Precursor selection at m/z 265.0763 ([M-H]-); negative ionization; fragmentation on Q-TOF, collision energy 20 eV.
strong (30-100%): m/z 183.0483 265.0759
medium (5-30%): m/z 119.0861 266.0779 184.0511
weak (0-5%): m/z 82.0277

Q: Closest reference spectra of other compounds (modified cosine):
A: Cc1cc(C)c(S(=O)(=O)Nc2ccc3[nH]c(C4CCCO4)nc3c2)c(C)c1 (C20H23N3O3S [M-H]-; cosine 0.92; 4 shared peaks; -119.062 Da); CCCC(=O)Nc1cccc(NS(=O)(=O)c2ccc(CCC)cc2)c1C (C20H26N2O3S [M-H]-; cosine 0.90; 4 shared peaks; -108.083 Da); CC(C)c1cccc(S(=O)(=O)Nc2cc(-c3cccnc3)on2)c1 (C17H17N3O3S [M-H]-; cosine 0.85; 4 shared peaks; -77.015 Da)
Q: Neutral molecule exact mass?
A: 266.0837
Q: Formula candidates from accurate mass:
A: C11H14N4O2S (-0.6 ppm), C6H15ClN8S (+2.6 ppm), C6H9F3N8O (-5.9 ppm), C11H19FO2S2 (+9.5 ppm); 26 CHNOPSFCl formulas within 10 ppm
Q: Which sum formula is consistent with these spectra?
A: C11H14N4O2S
Q: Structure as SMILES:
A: Cc1cc(C)c(S(=O)(=O)Nc2ncn[nH]2)c(C)c1
